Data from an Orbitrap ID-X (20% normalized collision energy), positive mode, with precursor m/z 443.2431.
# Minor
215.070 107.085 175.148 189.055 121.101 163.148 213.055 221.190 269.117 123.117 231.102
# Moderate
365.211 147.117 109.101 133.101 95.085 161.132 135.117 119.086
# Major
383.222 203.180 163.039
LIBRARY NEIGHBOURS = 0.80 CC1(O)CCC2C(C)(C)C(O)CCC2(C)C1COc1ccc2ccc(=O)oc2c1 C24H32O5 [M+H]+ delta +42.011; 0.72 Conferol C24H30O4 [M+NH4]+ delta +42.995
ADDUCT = [M+H]+
CANDIDATE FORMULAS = C26H34O6 (+0.6 ppm), C19H40ClN2O5P (-1.2 ppm), C17H28F2N10O2 (-1.5 ppm), C16H32F2N6O6 (+1.5 ppm); 58 CHNOPSFCl formulas within 5 ppm
FORMULA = C26H34O6
FRAGMENTS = 383.222 C24H31O4+; 365.211 C24H29O3+; 203.180 C15H23+; 163.039 C9H7O3+; 147.117 C11H15+; 133.101 C10H13+; 109.101 C8H13+; 95.085 C7H11+
NEUTRAL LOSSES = C2H4O2 (acetic acid) to 383.222
NP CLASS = Shikimates and Phenylpropanoids; Coumarins; Simple coumarins
NAME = 3-O-Acetylepisamarcandin
SMILES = CC(=O)OC1CCC2(C)C(COc3ccc4ccc(=O)oc4c3)C(C)(O)CCC2C1(C)C
